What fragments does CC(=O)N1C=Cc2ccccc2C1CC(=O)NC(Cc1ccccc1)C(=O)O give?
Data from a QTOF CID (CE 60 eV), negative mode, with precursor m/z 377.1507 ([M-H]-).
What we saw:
72.009 8 C2H2NO2-
91.056 18 C7H7-
103.056 54 C8H7-
115.055 12 C9H7-
116.051 36 C8H6N-
118.066 100 C8H8N-
142.067 10 C10H8N-
143.051 16 C10H7O-
145.066 13 C10H9O-
147.045 62 C9H7O2-
164.072 29 C9H10NO2-
172.077 9 C11H10NO-
CCS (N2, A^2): 193.6
